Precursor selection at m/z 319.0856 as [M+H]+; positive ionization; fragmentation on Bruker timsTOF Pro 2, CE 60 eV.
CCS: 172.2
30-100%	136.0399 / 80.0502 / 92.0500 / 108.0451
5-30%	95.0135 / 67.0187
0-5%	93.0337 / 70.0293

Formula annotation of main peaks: 136.0399 C7H6NO2+; 92.0500 C6H6N+; 80.0502 C5H6N+
Identify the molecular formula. C16H15ClN2O3
Anyone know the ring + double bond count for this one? 10
Substructures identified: amide, benzene ring, pyridine, aryl chloride
Predicted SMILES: Cc1cc(=O)c(C(=O)N2CC(C)Oc3c(Cl)cccc32)c[nH]1
